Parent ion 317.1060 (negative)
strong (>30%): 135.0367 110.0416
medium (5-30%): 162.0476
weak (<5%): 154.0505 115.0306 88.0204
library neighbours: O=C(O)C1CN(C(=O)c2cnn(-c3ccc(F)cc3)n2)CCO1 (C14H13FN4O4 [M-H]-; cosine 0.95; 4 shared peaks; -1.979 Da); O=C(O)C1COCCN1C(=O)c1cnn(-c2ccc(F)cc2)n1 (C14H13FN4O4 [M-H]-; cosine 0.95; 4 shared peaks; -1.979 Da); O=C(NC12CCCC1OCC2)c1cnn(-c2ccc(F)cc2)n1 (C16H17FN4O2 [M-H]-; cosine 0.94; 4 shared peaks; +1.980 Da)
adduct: [M-H]-
formula: C15H15FN4O3
smiles: O=C(NC1CCC(C(=O)O)C1)c1cnn(-c2ccc(F)cc2)n1
instrument: Bruker timsTOF Pro 2
collision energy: 40 eV
ccs: 178.3
